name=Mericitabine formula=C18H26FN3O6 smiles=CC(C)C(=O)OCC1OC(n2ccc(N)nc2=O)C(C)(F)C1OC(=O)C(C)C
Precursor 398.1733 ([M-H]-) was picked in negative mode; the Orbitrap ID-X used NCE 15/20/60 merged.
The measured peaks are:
41.9981 [9%]
87.0447 [100%]
308.1239 [27%]
355.1658 [11%]
378.1658 [8%]
398.1720 [10%]
